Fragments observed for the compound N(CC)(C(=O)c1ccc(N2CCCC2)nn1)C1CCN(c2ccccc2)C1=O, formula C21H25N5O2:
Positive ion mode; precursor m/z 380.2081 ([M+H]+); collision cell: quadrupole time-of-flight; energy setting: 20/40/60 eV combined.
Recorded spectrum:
77.0395  5
78.0346  4
81.0453  3
91.0549  3
92.0504  3
94.0658  2
104.0501  4
120.0813  35
131.0609  9
148.0768  34
176.0823  100
194.0932  4
247.1559  2
380.2092  75
Ion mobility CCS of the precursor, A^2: 197.7
